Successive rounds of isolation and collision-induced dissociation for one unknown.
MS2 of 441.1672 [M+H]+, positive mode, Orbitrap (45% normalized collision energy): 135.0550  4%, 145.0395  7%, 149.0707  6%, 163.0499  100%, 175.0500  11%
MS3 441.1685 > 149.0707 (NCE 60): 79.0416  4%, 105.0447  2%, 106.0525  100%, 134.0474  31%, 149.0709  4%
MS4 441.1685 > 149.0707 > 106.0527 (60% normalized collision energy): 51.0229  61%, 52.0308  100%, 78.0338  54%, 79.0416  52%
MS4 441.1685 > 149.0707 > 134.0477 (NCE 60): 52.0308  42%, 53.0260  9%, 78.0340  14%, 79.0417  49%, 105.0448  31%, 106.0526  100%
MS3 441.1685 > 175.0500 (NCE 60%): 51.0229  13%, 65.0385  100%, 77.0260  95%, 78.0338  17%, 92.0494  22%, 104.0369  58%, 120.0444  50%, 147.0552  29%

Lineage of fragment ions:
C24H21N6O3+ -(C16H12N4O2)-> C8H9N2O+ -(C2H3O)-> C6H6N2+
C24H21N6O3+ -(C16H12N4O2)-> C8H9N2O+ -(CH3)-> C7H6N2O+
C24H21N6O3+ -(C15H14N4O)-> C9H7N2O2+
What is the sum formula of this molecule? C24H20N6O3. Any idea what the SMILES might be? COc1ccn2c(C(=O)Nc3ccc(NC(=O)c4cc5ccccn5n4)cc3C)cnc2c1.
